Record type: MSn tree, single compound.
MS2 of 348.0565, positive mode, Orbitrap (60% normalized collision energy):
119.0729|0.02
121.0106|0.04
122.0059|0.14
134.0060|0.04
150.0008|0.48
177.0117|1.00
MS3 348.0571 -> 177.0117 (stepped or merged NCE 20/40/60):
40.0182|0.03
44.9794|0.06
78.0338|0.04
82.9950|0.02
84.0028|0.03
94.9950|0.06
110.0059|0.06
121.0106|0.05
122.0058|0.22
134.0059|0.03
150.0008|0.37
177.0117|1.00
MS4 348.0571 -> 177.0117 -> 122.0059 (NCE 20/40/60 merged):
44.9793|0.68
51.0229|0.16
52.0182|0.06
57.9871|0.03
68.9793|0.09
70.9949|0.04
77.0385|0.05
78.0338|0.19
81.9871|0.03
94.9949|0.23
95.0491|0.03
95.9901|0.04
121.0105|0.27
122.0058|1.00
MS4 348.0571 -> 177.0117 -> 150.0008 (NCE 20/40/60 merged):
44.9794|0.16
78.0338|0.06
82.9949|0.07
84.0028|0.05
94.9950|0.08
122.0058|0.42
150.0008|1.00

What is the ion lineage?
C16H15ClN3O2S+ -(C8H10ClNO)-> C8H5N2OS+ -(C2HNO)-> C6H4NS+
C16H15ClN3O2S+ -(C8H10ClNO)-> C8H5N2OS+ -(CHN)-> C7H4NOS+
{"adduct": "[M+H]+", "formula": "C16H14ClN3O2S", "smiles": "O=C(NCC(O)c1cccc(Cl)c1)c1cn[nH]c1-c1ccsc1"}
